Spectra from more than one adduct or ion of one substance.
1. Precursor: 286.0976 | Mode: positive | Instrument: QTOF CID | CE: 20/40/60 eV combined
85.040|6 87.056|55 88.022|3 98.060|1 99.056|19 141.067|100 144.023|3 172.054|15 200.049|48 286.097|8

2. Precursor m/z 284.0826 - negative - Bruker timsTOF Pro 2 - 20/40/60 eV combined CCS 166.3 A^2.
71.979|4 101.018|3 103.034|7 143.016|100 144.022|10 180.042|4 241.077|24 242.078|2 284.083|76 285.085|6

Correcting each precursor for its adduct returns 285.0903 from 286.0976 as [M+H]+; 285.0899 from 284.0826 as [M-H]-.
formula	C10H15N5O3S
fragments	from the [M-H]- precursor, 241.077 C9H13N4O2S-; 143.016 C6H7O2S-; 103.034 C3H7N2S-; 101.018 C3H5N2S-
smiles	CCn1c(SC(C)C(=O)N2CCNC2=O)n[nH]c1=O
